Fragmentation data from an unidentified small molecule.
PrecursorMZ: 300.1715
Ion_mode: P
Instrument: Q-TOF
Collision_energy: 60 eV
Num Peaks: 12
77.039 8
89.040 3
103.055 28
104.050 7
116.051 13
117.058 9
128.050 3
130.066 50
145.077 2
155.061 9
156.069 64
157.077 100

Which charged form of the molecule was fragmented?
[M+H]+
What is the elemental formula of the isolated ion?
C17H22N3O2+
The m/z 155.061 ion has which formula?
C10H7N2+
Precursor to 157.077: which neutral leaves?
C7H13NO2
Anything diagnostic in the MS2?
77.039 = phenyl
Deduce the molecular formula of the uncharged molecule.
C17H21N3O2
Note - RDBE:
9
Please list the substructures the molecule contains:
amide, benzene ring, imidazole
Predicted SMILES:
CC1OCCCC1C(=O)NCc1nccn1-c1ccccc1
Which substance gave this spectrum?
2-methyl-N-[(1-phenyl-1H-imidazol-2-yl)methyl]oxane-3-carboxamide
